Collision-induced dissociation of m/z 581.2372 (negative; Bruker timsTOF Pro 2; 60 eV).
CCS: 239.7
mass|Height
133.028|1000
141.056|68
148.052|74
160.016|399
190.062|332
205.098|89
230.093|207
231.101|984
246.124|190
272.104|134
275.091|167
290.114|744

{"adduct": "[2M-H]-", "formula": "C14H17N3O4", "groups": "carboxylic acid, amide, pyridine", "smiles": "Cc1noc2ncc(NC(=O)CC(C)(C)CC(=O)O)cc12"}
